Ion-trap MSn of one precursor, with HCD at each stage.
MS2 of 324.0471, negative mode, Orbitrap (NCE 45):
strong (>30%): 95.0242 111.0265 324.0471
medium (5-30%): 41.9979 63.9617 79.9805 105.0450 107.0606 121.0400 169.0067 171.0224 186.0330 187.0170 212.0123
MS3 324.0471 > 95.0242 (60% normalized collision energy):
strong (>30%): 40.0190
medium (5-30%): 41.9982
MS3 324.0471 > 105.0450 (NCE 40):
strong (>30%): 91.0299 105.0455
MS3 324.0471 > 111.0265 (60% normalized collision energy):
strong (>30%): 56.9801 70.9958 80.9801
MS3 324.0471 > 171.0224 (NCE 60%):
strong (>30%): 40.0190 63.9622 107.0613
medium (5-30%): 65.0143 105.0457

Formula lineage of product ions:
C13H14N3O3S2- -(C7H9NO3S2)-> C6H5N2-
C13H14N3O3S2- -(C7H7N3O3S)-> C6H7S-
C13H14N3O3S2- -(C7H7NOS)-> C6H7N2O2S-
1. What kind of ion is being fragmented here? [M-H]-
2. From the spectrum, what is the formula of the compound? C13H15N3O3S2
3. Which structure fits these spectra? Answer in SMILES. S(=O)(=O)(NC(=O)c1csc(C)c1C)c1cnc2n1CCC2
